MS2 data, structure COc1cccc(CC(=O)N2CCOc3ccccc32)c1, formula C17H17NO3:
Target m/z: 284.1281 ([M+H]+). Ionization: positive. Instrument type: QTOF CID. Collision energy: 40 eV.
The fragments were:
-----
[121.065, 999] (C8H9O+)
[136.076, 294] (C8H10NO+)
[91.055, 245] (C7H7+)
[106.065, 134] (C7H8N+)
[77.039, 66] (C6H5+)
-----
CCS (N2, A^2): 166.3
